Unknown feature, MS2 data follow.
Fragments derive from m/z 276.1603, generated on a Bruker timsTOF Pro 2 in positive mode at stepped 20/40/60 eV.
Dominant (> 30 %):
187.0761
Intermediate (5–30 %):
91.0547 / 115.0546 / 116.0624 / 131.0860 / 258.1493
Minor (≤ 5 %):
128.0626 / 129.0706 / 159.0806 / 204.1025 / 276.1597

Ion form [M+H]+; neutral M computed as 276.1603 - 1.0073 = 275.1530.
Considering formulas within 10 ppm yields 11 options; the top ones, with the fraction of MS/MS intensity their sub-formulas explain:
C16H21NO3 +3.2 ppm, 100%
C11H22ClN5O +6.3 ppm, 67%
C10H22N5O2P +6.9 ppm, 76%
C9H18FN7O2 +8.8 ppm, 94%
The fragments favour C16H21NO3 (+3.2 ppm; RDBE 7).
What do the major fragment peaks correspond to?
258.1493 C16H20NO2+, loss of water (H2O)
187.0761 C12H11O2+, loss of C4H11NO
131.0860 C10H11+, loss of C6H11NO3
116.0624 C9H8+, loss of C7H14NO3
115.0546 C9H7+, loss of C7H15NO3
Fragment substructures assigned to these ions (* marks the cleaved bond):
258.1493 *C(CC)CNC(=O)c1oc2c(C)ccc(C)c2c1C
187.0761 *C(=O)c1oc2c(C)ccc(C)c2c1C
Formula C16H21NO3 - structure CCC(O)CNC(=O)c1oc2c(C)ccc(C)c2c1C.
